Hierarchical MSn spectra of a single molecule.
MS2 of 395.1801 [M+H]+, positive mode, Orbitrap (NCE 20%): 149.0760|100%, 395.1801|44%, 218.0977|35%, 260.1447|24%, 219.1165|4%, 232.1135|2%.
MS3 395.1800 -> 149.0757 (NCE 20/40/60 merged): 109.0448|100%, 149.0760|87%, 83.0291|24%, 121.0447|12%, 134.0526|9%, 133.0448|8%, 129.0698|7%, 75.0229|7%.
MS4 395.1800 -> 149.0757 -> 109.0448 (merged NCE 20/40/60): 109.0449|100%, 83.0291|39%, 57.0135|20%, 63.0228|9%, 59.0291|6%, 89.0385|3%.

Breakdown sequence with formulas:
C20H28FN2O3S+ -(C10H18N2O3S)-> C10H10F+ -(C3H4)-> C7H6F+
{"formula": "C20H27FN2O3S", "smiles": "O=C(N1CCC(N2CCS(=O)(=O)CC2)CC1)C1(c2cccc(F)c2)CCC1"}
